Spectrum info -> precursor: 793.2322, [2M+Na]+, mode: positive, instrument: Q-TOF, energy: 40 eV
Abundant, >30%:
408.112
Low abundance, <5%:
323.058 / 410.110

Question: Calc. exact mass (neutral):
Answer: 385.1209
Question: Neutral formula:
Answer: C18H19N5O3S
Question: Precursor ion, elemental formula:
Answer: C36H38N10NaO6S2+
